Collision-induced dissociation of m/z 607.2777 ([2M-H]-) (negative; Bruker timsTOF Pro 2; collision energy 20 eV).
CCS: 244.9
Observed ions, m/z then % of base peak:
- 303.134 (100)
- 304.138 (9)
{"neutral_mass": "304.1423", "formula": "C16H20N2O4"}
